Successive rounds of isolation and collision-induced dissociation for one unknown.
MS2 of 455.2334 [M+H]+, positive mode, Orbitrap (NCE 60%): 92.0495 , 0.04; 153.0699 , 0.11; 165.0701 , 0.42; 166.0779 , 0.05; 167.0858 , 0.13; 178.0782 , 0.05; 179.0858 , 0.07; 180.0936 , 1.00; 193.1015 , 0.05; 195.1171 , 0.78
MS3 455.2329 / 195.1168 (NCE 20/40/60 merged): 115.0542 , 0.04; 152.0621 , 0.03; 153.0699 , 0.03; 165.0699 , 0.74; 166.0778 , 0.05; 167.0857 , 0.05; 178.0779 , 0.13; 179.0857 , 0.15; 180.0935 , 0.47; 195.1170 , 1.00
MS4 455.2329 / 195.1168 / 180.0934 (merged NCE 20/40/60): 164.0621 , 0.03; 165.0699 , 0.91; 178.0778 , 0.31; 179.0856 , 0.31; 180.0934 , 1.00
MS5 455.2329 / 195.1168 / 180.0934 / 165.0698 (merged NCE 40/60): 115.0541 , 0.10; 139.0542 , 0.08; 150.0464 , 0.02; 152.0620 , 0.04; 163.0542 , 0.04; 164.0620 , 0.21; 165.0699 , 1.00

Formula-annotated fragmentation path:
C29H31N2O3+, minus C14H16N2O3 gives C15H15+, minus CH3 gives C14H12+, minus CH3 gives C13H9+
1. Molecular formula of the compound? C29H30N2O3
2. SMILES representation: Cc1ccc(C(NC(=O)Cc2ccc(OCc3c(C)noc3C)cc2)c2ccccc2)c(C)c1
